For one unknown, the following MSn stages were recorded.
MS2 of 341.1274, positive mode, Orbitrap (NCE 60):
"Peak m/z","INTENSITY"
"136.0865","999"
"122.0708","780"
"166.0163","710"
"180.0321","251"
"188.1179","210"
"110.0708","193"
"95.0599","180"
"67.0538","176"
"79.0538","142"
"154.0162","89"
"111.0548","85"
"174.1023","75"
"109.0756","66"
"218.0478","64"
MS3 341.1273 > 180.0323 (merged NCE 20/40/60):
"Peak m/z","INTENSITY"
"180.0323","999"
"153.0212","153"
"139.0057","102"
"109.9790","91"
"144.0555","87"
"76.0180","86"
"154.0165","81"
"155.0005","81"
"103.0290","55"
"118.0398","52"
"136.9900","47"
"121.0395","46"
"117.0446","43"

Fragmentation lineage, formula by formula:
C17H18ClN6+ -(C9H11N3)-> C8H7ClN3+
adduct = [M+H]+
formula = C17H17ClN6
smiles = Cc1ccnc(N2CC3CN(c4ncc(C#N)cc4Cl)CC3C2)n1
